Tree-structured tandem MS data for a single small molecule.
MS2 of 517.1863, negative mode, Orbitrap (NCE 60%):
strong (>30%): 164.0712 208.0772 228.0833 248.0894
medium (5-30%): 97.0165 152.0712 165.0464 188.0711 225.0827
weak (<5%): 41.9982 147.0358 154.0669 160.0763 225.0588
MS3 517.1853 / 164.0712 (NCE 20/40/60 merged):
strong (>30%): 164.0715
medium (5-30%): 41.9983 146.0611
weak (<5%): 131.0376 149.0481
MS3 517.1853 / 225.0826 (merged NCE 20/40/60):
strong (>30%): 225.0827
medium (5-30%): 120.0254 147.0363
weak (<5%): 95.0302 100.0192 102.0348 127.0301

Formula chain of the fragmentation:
C26H25F4N4O3-, minus C17H15F4N3O gives C9H10NO2-
C26H25F4N4O3-, minus C12H15F3N2O3 gives C14H10FN2-
adduct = [M-H]-
formula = C26H26F4N4O3
smiles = NC(=O)C(CC1CC1)C(CCC(F)(F)F)C(=O)NC1N=C(c2ccccc2)c2cccc(F)c2NC1=O
